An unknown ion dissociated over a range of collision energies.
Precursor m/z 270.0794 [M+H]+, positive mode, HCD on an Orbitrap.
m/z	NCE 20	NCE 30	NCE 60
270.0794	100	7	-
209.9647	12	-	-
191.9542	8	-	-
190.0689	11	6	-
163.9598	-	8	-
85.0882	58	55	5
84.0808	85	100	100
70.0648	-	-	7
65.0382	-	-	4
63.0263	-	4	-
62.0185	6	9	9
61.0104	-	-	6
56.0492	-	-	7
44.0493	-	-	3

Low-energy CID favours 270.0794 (C12H16NO4S+), whereas high-energy CID favours 84.0808 (C5H10N+).
Q: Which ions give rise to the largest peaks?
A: 85.0882 C5H11N+, 84.0808 C5H10N+
Q: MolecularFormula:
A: C12H15NO4S
Q: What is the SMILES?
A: C1CCCCN1S(=O)(=O)c1cccc(C(=O)O)c1
